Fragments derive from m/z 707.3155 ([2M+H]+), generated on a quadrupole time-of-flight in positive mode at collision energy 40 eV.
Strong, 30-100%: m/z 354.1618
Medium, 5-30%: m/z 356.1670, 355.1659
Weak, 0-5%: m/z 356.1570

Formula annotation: C20H20FN3O2
Assigned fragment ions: 354.1618 C20H21FN3O2+
Note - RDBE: 12
